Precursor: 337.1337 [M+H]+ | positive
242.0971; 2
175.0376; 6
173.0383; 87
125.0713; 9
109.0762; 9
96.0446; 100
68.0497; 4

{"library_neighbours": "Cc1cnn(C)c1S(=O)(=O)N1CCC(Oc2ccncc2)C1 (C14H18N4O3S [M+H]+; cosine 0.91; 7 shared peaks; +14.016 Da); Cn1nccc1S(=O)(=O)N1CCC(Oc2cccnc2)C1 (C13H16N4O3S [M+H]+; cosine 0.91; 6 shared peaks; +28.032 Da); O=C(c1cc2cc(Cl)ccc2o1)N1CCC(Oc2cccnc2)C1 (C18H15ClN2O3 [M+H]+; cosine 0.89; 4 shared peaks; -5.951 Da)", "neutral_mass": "336.1256", "formula": "C15H20N4O3S", "fragments": "109.0762 C6H9N2+; 96.0446 C5H6NO+; 68.0497 C4H6N+", "smiles": "Cc1nn(C)c(C)c1S(=O)(=O)N1CCC(Oc2cccnc2)C1", "instrument": "Bruker timsTOF Pro 2", "collision_energy": "40 eV", "ccs": "176.7"}
